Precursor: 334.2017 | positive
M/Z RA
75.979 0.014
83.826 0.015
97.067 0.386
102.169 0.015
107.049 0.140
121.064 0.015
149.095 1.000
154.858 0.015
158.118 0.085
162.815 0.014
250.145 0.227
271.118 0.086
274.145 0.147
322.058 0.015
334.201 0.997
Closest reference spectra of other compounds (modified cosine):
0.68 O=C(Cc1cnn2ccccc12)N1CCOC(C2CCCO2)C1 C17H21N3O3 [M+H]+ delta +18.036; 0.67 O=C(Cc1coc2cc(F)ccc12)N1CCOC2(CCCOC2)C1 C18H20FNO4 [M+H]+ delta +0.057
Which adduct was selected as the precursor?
[M+H]+
Best-fit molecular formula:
C19H27NO4
Which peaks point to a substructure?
107.049 = hydroxybenzyl
Ring/double-bond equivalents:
7
In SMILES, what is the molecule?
CC(C)(Cc1ccc(O)cc1)C(=O)N1CCOC2(CCCOC2)C1
Name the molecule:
1-{1,8-dioxa-4-azaspiro[5.5]undecan-4-yl}-3-(4-hydroxyphenyl)-2,2-dimethylpropan-1-one
Instrument:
Bruker timsTOF Pro 2
CE:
stepped 20/40/60 eV
CCS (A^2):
174.9
